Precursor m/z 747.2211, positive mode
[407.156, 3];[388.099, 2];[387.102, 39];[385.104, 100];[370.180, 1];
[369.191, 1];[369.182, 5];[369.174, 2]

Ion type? [2M+Na]+. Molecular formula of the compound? C17H19ClN4O3. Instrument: Bruker timsTOF Pro 2. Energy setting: 40 eV. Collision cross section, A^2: 269.0.
